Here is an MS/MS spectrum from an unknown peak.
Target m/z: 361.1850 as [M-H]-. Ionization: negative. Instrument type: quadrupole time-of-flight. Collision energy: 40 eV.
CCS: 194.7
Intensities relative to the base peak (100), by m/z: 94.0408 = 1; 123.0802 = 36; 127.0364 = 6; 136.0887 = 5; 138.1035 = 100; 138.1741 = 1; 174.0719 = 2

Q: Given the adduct [M-H]-, what is the neutral mass? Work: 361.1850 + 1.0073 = 362.1923 Da.
Mass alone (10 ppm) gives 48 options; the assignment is C19H24F2N4O, error +1.3 ppm, RDBE 9.
Interpreting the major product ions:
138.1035 C7H12N3-, loss of C12H11F2NO
127.0364 C7H5F2-, loss of C12H18N4O
Pretty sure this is CCCc1cc(NC(=O)N2CCCC(c3cc(F)ccc3F)C2)n(C)n1 - formula checks out as C19H24F2N4O.
